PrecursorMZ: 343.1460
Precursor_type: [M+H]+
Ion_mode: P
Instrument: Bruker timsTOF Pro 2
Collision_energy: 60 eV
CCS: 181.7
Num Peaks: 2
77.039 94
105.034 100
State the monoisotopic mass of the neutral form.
342.1380
Based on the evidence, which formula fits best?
C19H19FN2O3
RDB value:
11
Give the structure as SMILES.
O=C(Nc1ccc(O)cc1F)C1CCCN(C(=O)c2ccccc2)C1
